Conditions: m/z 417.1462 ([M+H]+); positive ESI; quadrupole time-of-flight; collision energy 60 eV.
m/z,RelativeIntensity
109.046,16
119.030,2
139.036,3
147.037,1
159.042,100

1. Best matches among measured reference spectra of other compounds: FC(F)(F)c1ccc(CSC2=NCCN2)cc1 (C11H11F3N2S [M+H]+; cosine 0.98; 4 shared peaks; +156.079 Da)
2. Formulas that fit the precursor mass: C19H23F3N2O3S (+1.9 ppm), C16H19F3N6O4 (-7.4 ppm), C15H26F2N2O7S (-9.5 ppm); 191 CHNOPSFCl formulas within 10 ppm
3. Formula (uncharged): C19H23F3N2O3S
4. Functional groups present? lactam, sulfonamide, benzene ring, piperidine, trifluoromethyl
5. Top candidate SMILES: O=C1CCC2CN(S(=O)(=O)Cc3cccc(C(F)(F)F)c3)CCC2N1C1CC1
